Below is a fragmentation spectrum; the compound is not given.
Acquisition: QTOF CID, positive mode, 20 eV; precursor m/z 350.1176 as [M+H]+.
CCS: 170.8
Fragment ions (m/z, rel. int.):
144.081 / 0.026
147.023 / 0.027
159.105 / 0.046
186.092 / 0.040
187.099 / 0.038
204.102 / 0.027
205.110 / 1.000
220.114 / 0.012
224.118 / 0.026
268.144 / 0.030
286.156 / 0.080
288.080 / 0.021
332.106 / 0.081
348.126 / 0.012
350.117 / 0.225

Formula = C16H19N3O4S
Smiles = Cn1nccc1S(=O)(=O)N1CC(CCC(=O)O)Cc2ccccc21
